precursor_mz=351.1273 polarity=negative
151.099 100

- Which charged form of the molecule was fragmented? [M+Cl]-
- Predicted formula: C13H24N4O3S
- Give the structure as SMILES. C1CC(c2nnc[nH]2)CN(S(=O)(=O)CC(OC)C(C)C)C1
- MS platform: Bruker timsTOF Pro 2
- Collision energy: 40 eV
- CCS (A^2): 178.1
